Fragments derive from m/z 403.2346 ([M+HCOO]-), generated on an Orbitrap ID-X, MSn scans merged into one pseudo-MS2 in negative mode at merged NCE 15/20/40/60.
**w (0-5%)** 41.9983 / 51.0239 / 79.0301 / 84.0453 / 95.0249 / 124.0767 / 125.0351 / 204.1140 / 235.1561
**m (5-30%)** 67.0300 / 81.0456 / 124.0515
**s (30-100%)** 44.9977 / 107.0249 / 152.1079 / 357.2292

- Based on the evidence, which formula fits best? C20H30N4O2
- For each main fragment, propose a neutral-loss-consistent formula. 357.2292 C20H29N4O2-, 204.1140 C11H14N3O-, 152.1079 C9H14NO-, 124.0767 C7H10NO-, 124.0515 C5H6N3O-, 107.0249 C5H3N2O-, 81.0456 C4H5N2-, 67.0300 C3H3N2-
- Identify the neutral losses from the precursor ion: CH2O2 (formic acid from the adduct) to 357.2292
- Any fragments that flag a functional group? 41.9983 = cyanate
- Can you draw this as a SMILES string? CN(C(=O)C1CC2(CCC2)C1)C1CCCN(C(=O)Cc2ccn[nH]2)CC1
